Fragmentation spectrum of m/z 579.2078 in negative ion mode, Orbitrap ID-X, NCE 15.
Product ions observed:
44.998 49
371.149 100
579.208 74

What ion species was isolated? [M+HCOO]-
Elemental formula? C27H34O11
Which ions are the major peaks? 371.149 C21H23O6-; 44.998 CHO2-
Biosynthetic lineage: Shikimates and Phenylpropanoids; Lignans
So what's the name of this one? Phillyrin
Give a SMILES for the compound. COc1ccc(C2OCC3C(c4ccc(OC5OC(CO)C(O)C(O)C5O)c(OC)c4)OCC23)cc1OC
Top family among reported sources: Oleaceae
